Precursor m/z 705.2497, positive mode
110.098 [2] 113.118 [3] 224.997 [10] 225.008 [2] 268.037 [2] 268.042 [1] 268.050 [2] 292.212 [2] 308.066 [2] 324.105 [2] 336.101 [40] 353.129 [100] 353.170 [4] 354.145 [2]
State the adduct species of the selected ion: [2M+H]+
What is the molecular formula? C15H20N4O4S
Best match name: 6-{[2-(aminomethyl)-3-methylpiperidin-1-yl]sulfonyl}-1,2,3,4-tetrahydroquinazoline-2,4-dione
Propose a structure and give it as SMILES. CC1CCCN(S(=O)(=O)c2ccc3[nH]c(=O)[nH]c(=O)c3c2)C1CN
MS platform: Bruker timsTOF Pro 2
Energy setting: stepped 20/40/60 eV
Collision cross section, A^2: 257.2
